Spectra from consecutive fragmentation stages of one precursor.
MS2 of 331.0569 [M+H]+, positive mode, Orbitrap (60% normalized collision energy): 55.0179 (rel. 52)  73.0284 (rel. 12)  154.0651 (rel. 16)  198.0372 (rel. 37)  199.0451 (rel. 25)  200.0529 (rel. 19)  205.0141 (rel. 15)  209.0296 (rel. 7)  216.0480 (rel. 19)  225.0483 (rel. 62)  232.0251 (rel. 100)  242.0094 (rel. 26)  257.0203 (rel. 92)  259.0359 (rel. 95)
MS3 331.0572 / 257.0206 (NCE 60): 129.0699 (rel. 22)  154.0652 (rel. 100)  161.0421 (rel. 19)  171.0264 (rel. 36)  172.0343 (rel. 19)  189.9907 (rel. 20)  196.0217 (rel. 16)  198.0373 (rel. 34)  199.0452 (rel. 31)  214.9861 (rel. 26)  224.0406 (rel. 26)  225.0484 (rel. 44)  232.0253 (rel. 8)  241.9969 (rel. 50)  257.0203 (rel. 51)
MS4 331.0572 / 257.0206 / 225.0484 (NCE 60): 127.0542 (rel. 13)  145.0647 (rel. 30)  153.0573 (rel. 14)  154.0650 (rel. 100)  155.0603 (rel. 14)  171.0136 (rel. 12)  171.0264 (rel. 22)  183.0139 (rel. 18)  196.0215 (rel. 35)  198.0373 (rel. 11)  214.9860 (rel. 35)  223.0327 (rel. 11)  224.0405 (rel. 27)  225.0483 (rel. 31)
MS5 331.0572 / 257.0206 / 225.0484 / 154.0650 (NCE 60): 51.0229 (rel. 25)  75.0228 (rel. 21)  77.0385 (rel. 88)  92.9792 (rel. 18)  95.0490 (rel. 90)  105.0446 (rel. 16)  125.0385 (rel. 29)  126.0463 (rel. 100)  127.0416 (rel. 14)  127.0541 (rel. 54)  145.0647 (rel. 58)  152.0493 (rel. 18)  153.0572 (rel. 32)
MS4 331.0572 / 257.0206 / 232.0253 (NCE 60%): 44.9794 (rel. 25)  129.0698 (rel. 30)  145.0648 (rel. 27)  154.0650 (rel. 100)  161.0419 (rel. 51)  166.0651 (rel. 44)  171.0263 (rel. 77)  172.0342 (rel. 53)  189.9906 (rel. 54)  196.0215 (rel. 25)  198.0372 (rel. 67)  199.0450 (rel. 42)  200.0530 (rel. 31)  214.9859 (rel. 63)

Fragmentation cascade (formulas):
C16H15N2O2S2+, minus C3H6O2 gives C13H9N2S2+, minus S gives C13H9N2S+
1. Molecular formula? C16H14N2O2S2
2. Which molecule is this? TTP 22
3. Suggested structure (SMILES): Cc1ccc(-c2csc3ncnc(SCCC(=O)O)c23)cc1
